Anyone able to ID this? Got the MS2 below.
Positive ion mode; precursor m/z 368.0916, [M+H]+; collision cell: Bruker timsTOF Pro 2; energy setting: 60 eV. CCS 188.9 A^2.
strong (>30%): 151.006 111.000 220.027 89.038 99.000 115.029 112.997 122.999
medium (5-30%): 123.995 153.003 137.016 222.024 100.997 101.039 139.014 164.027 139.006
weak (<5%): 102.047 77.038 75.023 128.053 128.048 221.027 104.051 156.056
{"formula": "C18H14ClN5O2", "groups": "amide, lactam, benzene ring, aryl chloride", "smiles": "Cc1nn(-c2cccc(Cl)c2)nc1C(=O)Nc1cccc2c1C(=O)NC2"}
